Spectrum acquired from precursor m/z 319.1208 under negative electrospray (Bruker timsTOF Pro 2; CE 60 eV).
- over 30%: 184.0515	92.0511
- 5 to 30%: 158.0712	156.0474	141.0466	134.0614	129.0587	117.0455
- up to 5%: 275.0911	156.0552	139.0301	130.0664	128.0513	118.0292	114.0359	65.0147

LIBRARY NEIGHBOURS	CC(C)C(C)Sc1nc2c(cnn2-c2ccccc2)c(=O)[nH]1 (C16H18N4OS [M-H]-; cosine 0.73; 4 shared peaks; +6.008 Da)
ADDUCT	[M-H]-
FORMULA	C18H16N4O2
RDBE	13
SMILES	CC(=O)Nc1ccc(C(=O)Nc2ccc(-c3cc[nH]n3)cc2)cc1
